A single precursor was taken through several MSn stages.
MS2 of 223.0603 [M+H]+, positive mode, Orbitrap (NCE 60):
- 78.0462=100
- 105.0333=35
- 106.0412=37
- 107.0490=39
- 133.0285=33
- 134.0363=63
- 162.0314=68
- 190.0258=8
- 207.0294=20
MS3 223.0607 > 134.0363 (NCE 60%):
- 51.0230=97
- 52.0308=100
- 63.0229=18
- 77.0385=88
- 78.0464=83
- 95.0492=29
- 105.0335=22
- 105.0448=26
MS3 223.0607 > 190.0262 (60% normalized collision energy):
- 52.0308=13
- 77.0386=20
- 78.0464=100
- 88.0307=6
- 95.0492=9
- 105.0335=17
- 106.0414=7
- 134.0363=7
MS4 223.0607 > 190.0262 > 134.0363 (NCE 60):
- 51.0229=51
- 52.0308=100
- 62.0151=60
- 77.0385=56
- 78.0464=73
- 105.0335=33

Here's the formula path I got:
C11H11O5+ -(C3H5O3)-> C8H6O2+
C11H11O5+ -(CH5O)-> C10H6O4+ -(C2O2)-> C8H6O2+
- Determine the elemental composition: C11H10O5
- Which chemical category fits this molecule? Phenylpropanoids and polyketides > Coumarins and derivatives > Hydroxycoumarins
- Annotation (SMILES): COc1cc2ccc(=O)oc2c(O)c1OC
- What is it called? Fraxidin
